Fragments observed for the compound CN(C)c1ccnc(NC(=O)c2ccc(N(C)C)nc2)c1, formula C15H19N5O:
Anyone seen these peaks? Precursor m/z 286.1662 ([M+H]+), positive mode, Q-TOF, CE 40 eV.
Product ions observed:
149.0714:100[C8H9N2O+] 121.0767:13[C7H9N2+] 106.0530:2[C6H6N2+] 94.0658:14 93.0576:2
CCS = 171.0
